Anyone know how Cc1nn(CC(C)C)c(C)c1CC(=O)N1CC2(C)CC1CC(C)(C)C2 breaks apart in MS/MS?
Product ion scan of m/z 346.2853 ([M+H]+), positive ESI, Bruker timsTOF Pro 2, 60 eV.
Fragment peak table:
81.070 (9) <C6H9+>, 95.086 (16) <C7H11+>
109.076 (100) <C6H9N2+>, 137.071 (14) <C7H9N2O+>
137.133 (5) <C10H17+>, 154.098 (2)
154.159 (5) <C10H20N+>, 165.139 (9) <C10H17N2+>
290.224 (6) <C17H28N3O+>
CCS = 193.5
